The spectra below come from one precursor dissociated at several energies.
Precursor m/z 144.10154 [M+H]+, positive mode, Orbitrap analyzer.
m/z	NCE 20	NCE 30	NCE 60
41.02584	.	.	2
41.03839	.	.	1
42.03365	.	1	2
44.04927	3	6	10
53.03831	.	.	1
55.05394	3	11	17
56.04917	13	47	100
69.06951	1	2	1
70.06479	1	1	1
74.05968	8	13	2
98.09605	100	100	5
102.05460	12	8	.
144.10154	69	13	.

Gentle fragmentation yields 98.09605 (C6H12N+) as the main ion, while stronger fragmentation makes 56.04917 (C3H6N+) the main ion.
Question: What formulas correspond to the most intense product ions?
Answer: 102.05460 C4H8NO2+; 98.09605 C6H12N+; 74.05968 C3H8NO+; 56.04917 C3H6N+; 55.05394 C4H7+
Question: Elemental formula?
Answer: C7H13NO2
Question: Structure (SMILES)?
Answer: CC1CN(C(C)C(=O)O)C1
